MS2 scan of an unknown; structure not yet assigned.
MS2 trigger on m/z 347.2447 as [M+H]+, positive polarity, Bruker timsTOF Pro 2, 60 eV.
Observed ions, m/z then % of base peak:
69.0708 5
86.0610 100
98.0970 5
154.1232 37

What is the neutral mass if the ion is [M+H]+? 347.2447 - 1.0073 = 346.2374 Da.
Searched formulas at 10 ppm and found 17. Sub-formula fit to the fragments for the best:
C19H30N4O2 +1.6 ppm, 100%
C16H31FN4O3 -1.7 ppm, 100%
C17H35N2O3P -3.2 ppm, 100%
C18H35ClN2O2 -3.7 ppm, 100%
Tie-break: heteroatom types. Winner C19H30N4O2 (+1.6 ppm, RDBE 7); runner-up C16H31FN4O3 needs more element kinds.
Annotated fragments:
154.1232 C9H16NO+, loss of C10H15N3O
98.0970 C6H12N+, loss of C13H19N3O2
86.0610 C4H8NO+, loss of C15H23N3O
69.0708 C5H9+, loss of C14H22N4O2
Explained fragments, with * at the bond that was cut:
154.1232 *C1COCCN1C1CCCC1
86.0610 *C1COCCN1*
69.0708 *C1CCCC1
Taken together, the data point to O=C(C1COCCN1C1CCCC1)N1CCC(Cn2cccn2)CC1 (C19H30N4O2).
